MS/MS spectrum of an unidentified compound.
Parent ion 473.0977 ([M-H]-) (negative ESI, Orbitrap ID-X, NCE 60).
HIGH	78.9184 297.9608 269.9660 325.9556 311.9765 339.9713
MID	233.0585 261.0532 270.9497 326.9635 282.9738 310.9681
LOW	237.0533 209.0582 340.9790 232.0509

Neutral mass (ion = [M-H]-): 473.0977 + 1.0073 = 474.1050 Da.
The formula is C22H24BrFN4O2 (-3.6 ppm, RDBE 12).
Sub-formulas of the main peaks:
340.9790 C15H8BrN3O2-, loss of C7H15FN
339.9713 C15H7BrN3O2-, loss of C7H16FN
326.9635 C14H6BrN3O2-, loss of C8H17FN
325.9556 C14H5BrN3O2-, loss of C8H18FN
311.9765 C14H7BrN3O-, loss of C8H16FNO
310.9681 C14H6BrN3O-, loss of C8H17FNO
209.0582 C12H7N3O-, loss of C10H16BrFNO
78.9184 Br-, loss of C22H23FN4O2; bromide
Here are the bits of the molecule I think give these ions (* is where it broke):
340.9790 *Oc1cc2ncnc(Nc3ccc(Br)cc3*)c2cc1OC
339.9713 *Oc1cc2ncnc(Nc3ccc(Br)cc3*)c2cc1OC
Record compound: Vandetanib [C22H24BrFN4O2] COc1cc2c(Nc3ccc(Br)cc3F)ncnc2cc1OCC1CCN(C)CC1
